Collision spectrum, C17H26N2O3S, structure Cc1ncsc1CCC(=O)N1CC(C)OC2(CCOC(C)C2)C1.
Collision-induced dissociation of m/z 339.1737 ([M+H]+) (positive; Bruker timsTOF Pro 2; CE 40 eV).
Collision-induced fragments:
111.0811:48[C7H11O+] 112.0222:100[C5H6NS+] 124.1129:42[C8H14N+] 142.1233:52[C8H16NO+] 154.0329:27[C7H8NOS+] 168.1393:30[C10H18NO+] 186.1497:23[C10H20NO2+] 295.1484:32[C15H23N2O2S+]
CCS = 186.4
